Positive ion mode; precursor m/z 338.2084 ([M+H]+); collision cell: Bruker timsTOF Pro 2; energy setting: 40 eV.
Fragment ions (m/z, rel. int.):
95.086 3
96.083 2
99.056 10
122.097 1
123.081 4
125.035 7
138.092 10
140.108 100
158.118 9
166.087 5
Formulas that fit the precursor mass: C10H24F5N7 (-0.6 ppm), C20H26F3N (-1.8 ppm), C17H27N3O4 (+2.9 ppm), C17H27F4NO (-5.2 ppm); 25 CHNOPSFCl formulas within 10 ppm
What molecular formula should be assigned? C17H27N3O4
Give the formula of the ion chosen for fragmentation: C17H28N3O4+
In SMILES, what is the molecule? N(C(=O)N1CCCCC1CCC(=O)OC(C)(C)C)c1cc(C)on1
